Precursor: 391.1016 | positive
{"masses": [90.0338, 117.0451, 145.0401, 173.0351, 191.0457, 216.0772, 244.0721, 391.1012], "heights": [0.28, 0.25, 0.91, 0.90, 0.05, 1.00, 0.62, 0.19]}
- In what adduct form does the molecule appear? [M+H]+
- Which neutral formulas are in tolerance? C18H13F3N4O3 (+0.9 ppm), C26H12F2N2 (-6.5 ppm), C16H21F2N2O3PS (-9.1 ppm); 178 CHNOPSFCl formulas within 10 ppm
- So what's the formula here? C18H13F3N4O3
- Translate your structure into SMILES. N(C(=O)CN(C)C(=O)c1n[nH]c(=O)c2ccccc12)c1ccc(F)c(F)c1F
- Instrument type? Bruker timsTOF Pro 2
- CE: 20/40/60 eV combined
- CCS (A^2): 187.2
